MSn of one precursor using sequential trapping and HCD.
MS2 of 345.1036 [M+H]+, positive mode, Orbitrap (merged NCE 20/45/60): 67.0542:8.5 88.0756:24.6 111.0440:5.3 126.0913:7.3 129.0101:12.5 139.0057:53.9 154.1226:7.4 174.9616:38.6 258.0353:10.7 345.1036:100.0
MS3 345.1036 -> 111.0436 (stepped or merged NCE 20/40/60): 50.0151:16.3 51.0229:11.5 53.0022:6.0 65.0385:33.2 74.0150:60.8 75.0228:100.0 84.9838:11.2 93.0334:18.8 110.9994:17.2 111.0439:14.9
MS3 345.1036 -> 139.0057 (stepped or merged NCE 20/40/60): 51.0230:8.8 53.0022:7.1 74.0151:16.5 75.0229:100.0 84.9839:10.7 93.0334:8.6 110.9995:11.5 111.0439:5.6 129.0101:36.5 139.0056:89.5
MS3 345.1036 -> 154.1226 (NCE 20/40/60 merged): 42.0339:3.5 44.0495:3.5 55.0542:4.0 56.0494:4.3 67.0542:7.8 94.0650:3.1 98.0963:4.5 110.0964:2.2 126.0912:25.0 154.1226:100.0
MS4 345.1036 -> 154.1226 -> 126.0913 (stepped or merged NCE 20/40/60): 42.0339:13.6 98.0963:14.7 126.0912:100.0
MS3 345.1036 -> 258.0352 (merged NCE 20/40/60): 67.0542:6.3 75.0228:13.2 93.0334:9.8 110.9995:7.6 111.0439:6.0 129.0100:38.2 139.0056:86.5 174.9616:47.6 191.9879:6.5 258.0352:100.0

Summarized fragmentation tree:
C15H22ClN2O3S+ -(C6H6ClNO2S)-> C9H16NO+ -(C2H4)-> C7H12NO+
C15H22ClN2O3S+ -(C4H9NO)-> C11H13ClNO2S+
Formula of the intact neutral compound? C15H21ClN2O3S
Translate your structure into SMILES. O=S(=O)(NCC1(N2CCOCC2)CCC1)c1ccccc1Cl
